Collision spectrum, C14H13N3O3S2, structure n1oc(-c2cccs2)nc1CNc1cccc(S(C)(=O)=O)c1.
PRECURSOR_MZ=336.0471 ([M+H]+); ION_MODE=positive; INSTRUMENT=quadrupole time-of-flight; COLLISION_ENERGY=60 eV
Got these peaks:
76.0317 64 C6H4+
77.0395 35 C6H5+
78.0473 66 C6H6+
79.0424 47
82.9958 24 C4H3S+
93.0579 22 C6H7N+
103.0423 28 C7H5N+
104.0503 530 C7H6N+
105.0582 999 C7H7N+
110.9907 239 C5H3OS+
119.0613 141
129.0455 66
130.0531 21
146.0721 130 C8H8N3+
184.0435 210 C8H10NO2S+
Collision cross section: 168.2
